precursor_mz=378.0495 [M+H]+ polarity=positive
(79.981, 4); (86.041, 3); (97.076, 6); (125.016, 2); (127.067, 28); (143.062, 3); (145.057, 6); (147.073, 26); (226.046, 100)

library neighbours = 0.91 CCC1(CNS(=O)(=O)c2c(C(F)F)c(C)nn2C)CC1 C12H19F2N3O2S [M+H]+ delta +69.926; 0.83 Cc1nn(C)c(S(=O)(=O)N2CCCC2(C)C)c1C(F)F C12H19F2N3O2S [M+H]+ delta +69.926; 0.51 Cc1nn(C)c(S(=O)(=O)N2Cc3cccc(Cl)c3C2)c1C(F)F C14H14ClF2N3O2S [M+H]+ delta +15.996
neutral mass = 377.0412
formula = C14H14ClF2N3O3S
fragments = 226.046 C6H10F2N3O2S+, 147.073 C6H9F2N2+, 145.057 C6H7F2N2+, 127.067 C6H8FN2+, 97.076 C5H9N2+, 79.981 H2NO2S+
smiles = Cc1nn(C)c(S(=O)(=O)NC2COc3cccc(Cl)c32)c1C(F)F
instrument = Bruker timsTOF Pro 2
collision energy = 20/40/60 eV combined
ccs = 171.5
